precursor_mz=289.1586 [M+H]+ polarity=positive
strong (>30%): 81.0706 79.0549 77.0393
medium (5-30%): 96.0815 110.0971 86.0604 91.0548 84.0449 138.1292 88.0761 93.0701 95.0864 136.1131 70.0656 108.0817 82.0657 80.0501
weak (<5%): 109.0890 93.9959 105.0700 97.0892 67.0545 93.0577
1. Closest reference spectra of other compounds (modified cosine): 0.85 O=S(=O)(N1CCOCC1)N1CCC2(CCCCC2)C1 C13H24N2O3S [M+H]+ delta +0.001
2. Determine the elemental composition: C13H24N2O3S
3. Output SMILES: O=S(=O)(N1CCOCC1)N1CCCC1C1CCCC1
4. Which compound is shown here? 4-[(2-cyclopentylpyrrolidin-1-yl)sulfonyl]morpholine
5. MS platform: Bruker timsTOF Pro 2
6. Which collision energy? 60 eV
7. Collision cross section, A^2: 162.3
